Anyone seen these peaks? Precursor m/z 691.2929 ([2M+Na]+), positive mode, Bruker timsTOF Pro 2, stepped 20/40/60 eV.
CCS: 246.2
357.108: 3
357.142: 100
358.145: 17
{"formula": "C17H22N2O5", "precursor_ion": "C34H44N4NaO10+", "fragments": "357.142 C17H22N2NaO5+"}
